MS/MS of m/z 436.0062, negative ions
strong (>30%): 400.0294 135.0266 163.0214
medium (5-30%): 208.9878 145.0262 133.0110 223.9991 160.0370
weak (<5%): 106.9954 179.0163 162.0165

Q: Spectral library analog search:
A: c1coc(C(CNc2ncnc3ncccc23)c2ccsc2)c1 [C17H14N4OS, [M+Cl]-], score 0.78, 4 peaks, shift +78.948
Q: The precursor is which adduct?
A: [M+Cl]-
Q: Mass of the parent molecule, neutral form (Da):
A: 401.0367
Q: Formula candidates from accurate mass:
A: C17H14F3NO3S2 (+0.2 ppm), C23H13ClNO2P (-1.1 ppm), C17H12ClN5O3S (+4.6 ppm); 110 CHNOPSFCl formulas within 5 ppm
Q: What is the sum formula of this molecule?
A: C17H14F3NO3S2
Q: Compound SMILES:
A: O=S(=O)(NCC(c1ccsc1)c1ccco1)c1cccc(C(F)(F)F)c1
Q: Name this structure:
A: N-[2-(furan-2-yl)-2-(thiophen-3-yl)ethyl]-3-(trifluoromethyl)benzene-1-sulfonamide
Q: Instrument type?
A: Orbitrap ID-X
Q: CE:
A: NCE 15/20/60 merged
